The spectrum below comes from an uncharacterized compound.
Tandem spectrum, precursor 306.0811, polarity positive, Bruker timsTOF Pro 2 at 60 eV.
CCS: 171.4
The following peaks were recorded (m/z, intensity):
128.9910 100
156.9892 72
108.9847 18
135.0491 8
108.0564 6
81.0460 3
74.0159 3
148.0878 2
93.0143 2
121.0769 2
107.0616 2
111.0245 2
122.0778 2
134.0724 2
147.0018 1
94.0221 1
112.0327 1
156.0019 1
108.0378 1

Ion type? [M+H]+
What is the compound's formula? C15H13ClFN3O
Structure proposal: O=C(Nc1cnc(CC2CC2)nc1)c1cc(F)ccc1Cl
